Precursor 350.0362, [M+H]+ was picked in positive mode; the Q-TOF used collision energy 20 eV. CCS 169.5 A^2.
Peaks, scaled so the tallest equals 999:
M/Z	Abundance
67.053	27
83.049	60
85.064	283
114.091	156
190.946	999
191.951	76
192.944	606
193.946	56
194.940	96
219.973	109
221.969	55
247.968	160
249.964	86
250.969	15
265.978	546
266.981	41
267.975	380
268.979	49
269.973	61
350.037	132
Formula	C14H14Cl2FNO4
Smiles	O=C(O)CN(C(=O)c1cc(F)c(Cl)cc1Cl)C1CCOCC1
